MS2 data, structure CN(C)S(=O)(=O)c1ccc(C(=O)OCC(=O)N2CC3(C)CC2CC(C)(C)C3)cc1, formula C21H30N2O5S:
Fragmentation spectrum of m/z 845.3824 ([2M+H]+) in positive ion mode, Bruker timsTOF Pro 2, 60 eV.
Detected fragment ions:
Strong (over 30%) | 212.039
Medium (5 to 30%) | 137.133; 154.160; 194.156; 270.043
Weak (up to 5%) | 148.075; 214.032
